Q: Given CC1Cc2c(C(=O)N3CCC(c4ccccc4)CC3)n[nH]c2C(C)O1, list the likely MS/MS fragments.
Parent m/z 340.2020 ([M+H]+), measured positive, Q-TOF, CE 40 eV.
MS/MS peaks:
**s, above 30% of base peak** 179.0824 135.0561
**m, 5-30%** 162.1289
CCS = 188.4
